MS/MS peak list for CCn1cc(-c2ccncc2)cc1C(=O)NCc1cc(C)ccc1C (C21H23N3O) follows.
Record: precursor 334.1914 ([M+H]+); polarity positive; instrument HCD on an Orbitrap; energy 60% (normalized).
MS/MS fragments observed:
strong (>30%): 171.055 [C10H7N2O+] 173.107 [C11H13N2+] 199.087 [C12H11N2O+]
medium (5-30%): 119.085 [C9H11+] 130.065 [C9H8N+] 143.060 [C9H7N2+] 144.068 [C9H8N2+] 144.081 [C10H10N+] 145.076 [C9H9N2+] 157.076 [C10H9N2+] 158.084 [C10H10N2+] 170.071 [C10H8N3+] 171.091 [C11H11N2+] 200.082 [C11H10N3O+] 214.098 [C12H12N3O+] 216.113 [C12H14N3O+] 228.114 [C13H14N3O+] 334.192 [C21H24N3O+]
